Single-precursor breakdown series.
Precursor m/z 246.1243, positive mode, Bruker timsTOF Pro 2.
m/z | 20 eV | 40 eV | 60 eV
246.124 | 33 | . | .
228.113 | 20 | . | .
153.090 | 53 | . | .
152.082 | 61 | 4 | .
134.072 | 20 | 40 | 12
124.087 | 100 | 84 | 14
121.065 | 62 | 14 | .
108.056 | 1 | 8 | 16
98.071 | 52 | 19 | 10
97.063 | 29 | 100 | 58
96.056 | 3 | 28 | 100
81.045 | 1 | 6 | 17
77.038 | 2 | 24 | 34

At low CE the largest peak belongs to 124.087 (C6H10N3+); by high CE, 96.056 (C4H6N3+) is largest.
Q: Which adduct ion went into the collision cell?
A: [M+H]+
Q: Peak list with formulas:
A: 228.113 C13H14N3O+; 152.082 C7H10N3O+; 134.072 C7H8N3+; 124.087 C6H10N3+; 121.065 C8H9O+; 108.056 C5H6N3+; 98.071 C4H8N3+; 96.056 C4H6N3+
Q: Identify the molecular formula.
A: C13H15N3O2
Q: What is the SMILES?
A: CC(Oc1ccccc1)C(=O)Nc1ccn(C)n1
Q: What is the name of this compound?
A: N-(1-methyl-1H-pyrazol-3-yl)-2-phenoxypropanamide
